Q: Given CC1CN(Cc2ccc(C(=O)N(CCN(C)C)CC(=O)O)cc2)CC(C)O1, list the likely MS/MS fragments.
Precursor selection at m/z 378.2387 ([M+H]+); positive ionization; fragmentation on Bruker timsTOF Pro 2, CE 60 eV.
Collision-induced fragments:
77.0392	33	C6H5+
90.0469	33	C7H6+
91.0543	28	C7H7+
105.0341	82	C7H5O+
118.0418	100
146.0607	52	C9H8NO+
173.0843	45	C11H11NO+
174.0905	33	C11H12NO+
Ion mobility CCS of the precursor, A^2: 200.0
